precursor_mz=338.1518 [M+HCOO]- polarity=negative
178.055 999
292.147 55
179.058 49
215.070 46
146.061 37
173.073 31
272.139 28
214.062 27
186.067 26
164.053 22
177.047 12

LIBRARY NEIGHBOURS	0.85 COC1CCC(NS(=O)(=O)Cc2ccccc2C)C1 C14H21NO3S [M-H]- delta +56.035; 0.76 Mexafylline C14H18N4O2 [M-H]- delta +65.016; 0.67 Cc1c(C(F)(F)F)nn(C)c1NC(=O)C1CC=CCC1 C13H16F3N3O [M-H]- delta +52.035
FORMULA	C15H20FN3O2
PRECURSOR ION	C16H21FN3O4-
FRAGMENTS	292.147 C15H19FN3O2-; 178.055 C9H7FN2O-; 146.061 C9H8NO-
NAME	N-(butan-2-yl)-2-[(7-fluoro-2-oxo-1,2,3,4-tetrahydroquinolin-6-yl)amino]acetamide
SMILES	CCC(C)NC(=O)CNc1cc2c(cc1F)NC(=O)CC2
INSTRUMENT	Bruker timsTOF Pro 2
COLLISION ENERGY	40 eV
CCS	179.8
